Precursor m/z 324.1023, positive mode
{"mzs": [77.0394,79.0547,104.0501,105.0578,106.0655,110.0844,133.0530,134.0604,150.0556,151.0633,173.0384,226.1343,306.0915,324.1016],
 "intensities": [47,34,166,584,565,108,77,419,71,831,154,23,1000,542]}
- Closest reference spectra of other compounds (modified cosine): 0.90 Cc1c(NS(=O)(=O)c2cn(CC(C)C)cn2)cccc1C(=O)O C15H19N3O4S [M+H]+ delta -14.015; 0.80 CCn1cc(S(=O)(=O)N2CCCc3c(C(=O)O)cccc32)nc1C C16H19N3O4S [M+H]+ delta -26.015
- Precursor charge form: [M+H]+
- what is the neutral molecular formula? C14H17N3O4S
- What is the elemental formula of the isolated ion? C14H18N3O4S+
- For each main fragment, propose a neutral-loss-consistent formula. 306.0915 C14H16N3O3S+; 151.0633 C8H9NO2+; 134.0604 C8H8NO+; 133.0530 C8H7NO+; 110.0844 C6H10N2+; 106.0655 C7H8N+; 105.0578 C7H7N+; 104.0501 C7H6N+
- Compute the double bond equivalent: 8
- Give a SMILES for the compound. Cc1ccc(NS(=O)(=O)c2c[nH]c(C(C)C)n2)cc1C(=O)O
- Instrument: Bruker timsTOF Pro 2
- CE: stepped 20/40/60 eV
- Collision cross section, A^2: 170.4
